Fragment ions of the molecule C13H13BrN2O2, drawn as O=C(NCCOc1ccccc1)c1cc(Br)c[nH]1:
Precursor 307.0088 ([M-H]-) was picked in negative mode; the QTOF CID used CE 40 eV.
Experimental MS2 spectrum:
93.035 100
182.957 35
168.941 33
212.966 17
78.920 12
143.946 10
CCS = 166.2
